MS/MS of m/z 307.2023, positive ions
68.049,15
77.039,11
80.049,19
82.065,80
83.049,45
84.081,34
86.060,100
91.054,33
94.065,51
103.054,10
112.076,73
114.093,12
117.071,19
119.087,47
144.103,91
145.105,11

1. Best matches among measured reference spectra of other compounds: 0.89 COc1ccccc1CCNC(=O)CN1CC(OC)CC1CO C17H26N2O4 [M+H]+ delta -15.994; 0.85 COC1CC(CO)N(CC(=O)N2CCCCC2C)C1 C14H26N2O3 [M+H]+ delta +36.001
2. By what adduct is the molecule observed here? [M+H]+
3. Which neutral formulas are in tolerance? C17H26N2O3 (+2.2 ppm), C15H23FN6 (-5.9 ppm), C17H26F4 (-6.7 ppm); 14 CHNOPSFCl formulas within 10 ppm
4. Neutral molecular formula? C17H26N2O3
5. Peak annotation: 144.103 C7H14NO2+; 112.076 C6H10NO+; 94.065 C6H8N+; 86.060 C4H8NO+; 82.065 C5H8N+
6. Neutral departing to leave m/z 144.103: C10H13NO
7. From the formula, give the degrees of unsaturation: 6
8. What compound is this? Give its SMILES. COC1CC(CO)N(CC(=O)NCCc2ccccc2C)C1
9. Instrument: Bruker timsTOF Pro 2
10. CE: 60 eV
11. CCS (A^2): 172.0
